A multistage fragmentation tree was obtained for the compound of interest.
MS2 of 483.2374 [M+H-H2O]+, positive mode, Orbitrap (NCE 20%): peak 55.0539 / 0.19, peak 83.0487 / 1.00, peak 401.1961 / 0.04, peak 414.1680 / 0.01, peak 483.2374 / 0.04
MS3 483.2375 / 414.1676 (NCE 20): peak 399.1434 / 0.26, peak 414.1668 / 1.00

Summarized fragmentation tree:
C28H35O7+, minus C5H9 gives C23H26O7+
Formula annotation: C28H36O8
What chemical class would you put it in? Tannins
Structural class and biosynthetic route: Shikimates and Phenylpropanoids / Lignans
Best-matching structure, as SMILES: CC=C(C)C(=O)Oc1c(OC)c(OC)cc2c1-c1c(cc(OC)c(OC)c1OC)CC(C)(O)C(C)C2
